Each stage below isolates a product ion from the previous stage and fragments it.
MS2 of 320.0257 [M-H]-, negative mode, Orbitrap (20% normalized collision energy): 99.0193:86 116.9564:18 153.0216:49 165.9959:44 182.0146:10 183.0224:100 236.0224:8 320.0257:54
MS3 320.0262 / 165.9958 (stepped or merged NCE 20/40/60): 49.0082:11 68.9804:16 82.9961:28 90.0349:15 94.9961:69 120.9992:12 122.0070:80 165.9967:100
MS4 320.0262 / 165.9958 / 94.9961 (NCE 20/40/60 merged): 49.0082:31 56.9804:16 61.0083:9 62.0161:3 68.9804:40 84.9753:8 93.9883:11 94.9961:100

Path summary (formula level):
C14H11ClN3O2S-, minus C7H7ClN2 gives C7H4NO2S-, minus C2HNO2 gives C5H3S-
Formula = C14H12ClN3O2S
Smiles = O=C(CNC(=O)c1cccs1)NN=Cc1cccc(Cl)c1
